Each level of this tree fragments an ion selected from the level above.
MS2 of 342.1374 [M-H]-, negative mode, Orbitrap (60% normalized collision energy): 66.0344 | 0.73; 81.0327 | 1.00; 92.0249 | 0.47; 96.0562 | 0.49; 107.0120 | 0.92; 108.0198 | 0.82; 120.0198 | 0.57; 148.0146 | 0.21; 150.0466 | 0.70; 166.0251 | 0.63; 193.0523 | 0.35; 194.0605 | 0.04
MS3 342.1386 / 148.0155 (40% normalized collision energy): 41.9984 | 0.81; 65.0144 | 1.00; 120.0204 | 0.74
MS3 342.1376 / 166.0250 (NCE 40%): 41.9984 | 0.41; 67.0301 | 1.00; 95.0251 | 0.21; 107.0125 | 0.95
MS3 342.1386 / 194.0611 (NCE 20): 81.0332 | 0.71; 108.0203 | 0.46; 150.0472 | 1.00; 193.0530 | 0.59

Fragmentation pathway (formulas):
C14H18F2N5O3-, minus C8H16F2N2O gives C6H2N3O2-
Composition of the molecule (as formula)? C14H19F2N5O3. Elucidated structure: C1CN(C(=O)Nc2cnn(CC(=O)N3CCOCC3)c2)CC1(F)F.
